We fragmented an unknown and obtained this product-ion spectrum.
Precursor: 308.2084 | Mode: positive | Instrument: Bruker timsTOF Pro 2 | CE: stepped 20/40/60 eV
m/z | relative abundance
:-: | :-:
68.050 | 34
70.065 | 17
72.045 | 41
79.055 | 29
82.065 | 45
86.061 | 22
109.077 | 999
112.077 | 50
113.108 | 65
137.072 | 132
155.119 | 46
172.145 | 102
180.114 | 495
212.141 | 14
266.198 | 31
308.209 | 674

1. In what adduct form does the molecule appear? [M+H]+
2. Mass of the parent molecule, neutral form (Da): 307.2008
3. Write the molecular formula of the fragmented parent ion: C15H26N5O2+
4. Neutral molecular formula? C15H25N5O2
5. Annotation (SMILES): CC(=O)N1CCN(CCNC(=O)Cn2nc(C)cc2C)CC1
6. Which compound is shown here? N-[2-(4-acetylpiperazin-1-yl)ethyl]-2-(3,5-dimethyl-1H-pyrazol-1-yl)acetamide
